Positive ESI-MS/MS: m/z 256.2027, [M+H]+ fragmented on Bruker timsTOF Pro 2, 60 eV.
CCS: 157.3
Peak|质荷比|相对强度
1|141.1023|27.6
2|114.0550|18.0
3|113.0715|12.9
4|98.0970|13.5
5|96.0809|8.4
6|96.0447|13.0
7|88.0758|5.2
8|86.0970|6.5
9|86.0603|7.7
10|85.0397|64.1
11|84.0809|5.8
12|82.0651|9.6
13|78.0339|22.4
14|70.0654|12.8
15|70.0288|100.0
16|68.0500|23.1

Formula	C13H25N3O2
Fragments	141.1023 C7H13N2O+, 85.0397 C3H5N2O+, 70.0288 C3H4NO+
Smiles	CCN(CC)C1CCN(C(=O)N2CCOCC2)C1
